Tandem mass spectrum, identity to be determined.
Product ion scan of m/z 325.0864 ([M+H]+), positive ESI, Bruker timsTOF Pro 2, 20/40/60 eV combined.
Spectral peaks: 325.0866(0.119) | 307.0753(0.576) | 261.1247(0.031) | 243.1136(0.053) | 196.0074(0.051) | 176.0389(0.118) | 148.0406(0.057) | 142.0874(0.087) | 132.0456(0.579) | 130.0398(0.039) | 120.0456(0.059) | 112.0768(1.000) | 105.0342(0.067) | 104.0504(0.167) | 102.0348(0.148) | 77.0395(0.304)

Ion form [M+H]+; neutral M computed as 325.0864 - 1.0073 = 324.0791.
Searched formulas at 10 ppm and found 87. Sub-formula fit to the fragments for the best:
C14H14ClFN4O2 +0.6 ppm, 99%
C15H12N6OS -0.6 ppm, 98%
C14H16N2O5S +3.5 ppm, 100%
best_formula=C14H16N2O5S ppm_error=+3.5 rdbe=8
Fragment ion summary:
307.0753 C14H15N2O4S+, loss of water (H2O)
176.0389 C6H10NO3S+, loss of C8H7NO2
132.0456 C8H6NO+, loss of C6H11NO4S
112.0768 C6H10NO+, loss of C8H7NO4S
104.0504 C7H6N+, loss of C7H11NO5S
102.0348 C7H4N+, loss of C7H13NO5S
77.0395 C6H5+, loss of C8H12N2O5S; phenyl
Compound: c1ccc2onc(CS(=O)(=O)N3CC(C)C(C(=O)O)C3)c2c1; Formula: C14H16N2O5S
